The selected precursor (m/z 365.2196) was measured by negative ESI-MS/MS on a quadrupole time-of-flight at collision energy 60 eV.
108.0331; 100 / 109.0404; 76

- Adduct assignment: [M+HCOO]-
- What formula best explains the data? C17H28N4O2
- Calculated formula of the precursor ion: C18H29N4O4-
- Assign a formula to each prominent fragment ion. 109.0404 C5H5N2O-; 108.0331 C5H4N2O-
- Proposed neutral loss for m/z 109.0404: C13H24N2O3
- Deduced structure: CCOc1ncccc1NC(=O)NC1CC(C)(C)NC(C)(C)C1
